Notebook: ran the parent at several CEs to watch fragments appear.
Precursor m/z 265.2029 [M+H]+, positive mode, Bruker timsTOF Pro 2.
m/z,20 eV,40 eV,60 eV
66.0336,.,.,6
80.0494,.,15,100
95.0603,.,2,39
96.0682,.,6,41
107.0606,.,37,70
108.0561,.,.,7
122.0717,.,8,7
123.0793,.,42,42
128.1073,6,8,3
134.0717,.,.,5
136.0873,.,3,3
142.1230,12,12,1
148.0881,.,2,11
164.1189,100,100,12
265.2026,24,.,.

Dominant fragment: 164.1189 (C9H14N3+) at low energy, 80.0494 (C5H6N+) at high energy.
{"fragments": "164.1189 C9H14N3+; 148.0881 C8H10N3+; 142.1230 C8H16NO+; 123.0793 C8H11O+; 107.0606 C6H7N2+; 96.0682 C5H8N2+; 95.0603 C5H7N2+; 80.0494 C5H6N+", "formula": "C14H24N4O", "smiles": "Cc1cnc(C)c(NCC(C)N2CCOCC2C)n1", "name": "3,6-dimethyl-N-[2-(3-methylmorpholin-4-yl)propyl]pyrazin-2-amine"}
